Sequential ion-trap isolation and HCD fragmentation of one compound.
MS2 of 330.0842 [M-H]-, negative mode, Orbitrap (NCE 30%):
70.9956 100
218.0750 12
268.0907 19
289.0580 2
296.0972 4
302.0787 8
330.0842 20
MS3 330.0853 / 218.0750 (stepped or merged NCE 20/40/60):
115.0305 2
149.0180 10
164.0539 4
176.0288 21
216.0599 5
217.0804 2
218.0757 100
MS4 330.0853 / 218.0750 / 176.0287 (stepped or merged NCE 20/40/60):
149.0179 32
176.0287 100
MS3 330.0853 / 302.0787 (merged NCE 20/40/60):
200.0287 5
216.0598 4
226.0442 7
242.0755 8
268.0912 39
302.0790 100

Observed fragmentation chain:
C15H16N5S2-, minus C4H4N2S gives C11H12N3S-, minus C3H6 gives C8H6N3S-
C15H16N5S2-, minus N2 gives C15H16N3S2-
{"formula": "C15H17N5S2", "smiles": "Cc1nnsc1CNc1ncnc2sc3c(c12)CCC(C)C3"}
